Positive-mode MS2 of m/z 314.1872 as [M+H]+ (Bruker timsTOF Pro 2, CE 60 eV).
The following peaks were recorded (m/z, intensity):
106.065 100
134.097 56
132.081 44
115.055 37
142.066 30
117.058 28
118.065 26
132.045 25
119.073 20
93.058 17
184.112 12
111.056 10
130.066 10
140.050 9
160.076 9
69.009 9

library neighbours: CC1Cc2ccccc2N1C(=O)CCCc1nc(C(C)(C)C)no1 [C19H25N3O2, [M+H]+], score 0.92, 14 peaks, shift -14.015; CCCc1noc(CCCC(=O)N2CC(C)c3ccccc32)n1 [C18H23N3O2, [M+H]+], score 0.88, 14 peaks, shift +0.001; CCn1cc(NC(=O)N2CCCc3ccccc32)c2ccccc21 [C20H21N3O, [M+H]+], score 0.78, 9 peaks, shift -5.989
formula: C18H23N3O2
fragments: 142.066 C10H8N+, 134.097 C9H12N+, 132.081 C9H10N+, 132.045 C8H6NO+, 118.065 C8H8N+, 117.058 C8H7N+, 115.055 C9H7+, 106.065 C7H8N+
groups: amide, benzene ring
smiles: C(C)(C)c1noc(CCCC(=O)N2c3ccccc3CC2C)n1
